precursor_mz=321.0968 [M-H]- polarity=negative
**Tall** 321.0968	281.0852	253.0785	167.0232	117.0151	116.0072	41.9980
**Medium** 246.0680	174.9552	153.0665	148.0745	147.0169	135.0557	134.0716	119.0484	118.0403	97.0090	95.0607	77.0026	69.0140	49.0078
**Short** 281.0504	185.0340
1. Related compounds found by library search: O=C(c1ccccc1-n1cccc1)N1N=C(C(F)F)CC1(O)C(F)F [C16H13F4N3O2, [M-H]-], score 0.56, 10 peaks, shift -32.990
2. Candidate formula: C12H14F4N4O2
3. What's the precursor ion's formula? C12H13F4N4O2-
4. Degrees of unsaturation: 6
5. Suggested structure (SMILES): Cc1cc(C)n(CC(=O)N2N=C(C(F)F)CC2(O)C(F)F)n1
6. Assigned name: 3,5-bis(difluoromethyl)-1-[(3,5-dimethyl-1H-pyrazol-1-yl)acetyl]-4,5-dihydro-1H-pyrazol-5-ol
7. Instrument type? Orbitrap ID-X
8. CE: stepped or merged NCE 20/30/60
